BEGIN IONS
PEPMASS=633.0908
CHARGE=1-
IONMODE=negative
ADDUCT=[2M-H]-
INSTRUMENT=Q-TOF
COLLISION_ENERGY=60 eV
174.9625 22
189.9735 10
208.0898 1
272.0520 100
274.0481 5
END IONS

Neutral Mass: 317.0489
Formula: C13H16ClNO4S
Precursor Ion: C26H31Cl2N2O8S2-
Fragments: 272.0520 C12H15ClNO2S-, 189.9735 C6H5ClNO2S-, 174.9625 C6H4ClO2S-
Smiles: CCC1C(C(=O)O)CCN1S(=O)(=O)c1cccc(Cl)c1
